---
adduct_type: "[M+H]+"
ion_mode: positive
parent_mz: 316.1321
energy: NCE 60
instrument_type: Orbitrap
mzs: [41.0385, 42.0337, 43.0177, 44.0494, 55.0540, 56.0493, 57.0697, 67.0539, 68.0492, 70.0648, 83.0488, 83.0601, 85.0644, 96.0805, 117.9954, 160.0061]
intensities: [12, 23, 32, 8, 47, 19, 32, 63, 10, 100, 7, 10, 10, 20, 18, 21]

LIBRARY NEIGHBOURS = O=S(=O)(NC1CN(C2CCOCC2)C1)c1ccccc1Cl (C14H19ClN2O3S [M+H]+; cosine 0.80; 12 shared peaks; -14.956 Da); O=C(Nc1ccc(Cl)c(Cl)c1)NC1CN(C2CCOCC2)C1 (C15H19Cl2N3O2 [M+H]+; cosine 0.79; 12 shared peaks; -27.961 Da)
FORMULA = C13H21N3O4S
PRECURSOR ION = C13H22N3O4S+
FRAGMENTS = 70.0648 C4H8N+, 67.0539 C5H7+, 57.0697 C4H9+, 55.0540 C4H7+, 43.0177 C2H3O+
SMILES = Cc1noc(C)c1S(=O)(=O)NC1CN(C2CCOCC2)C1
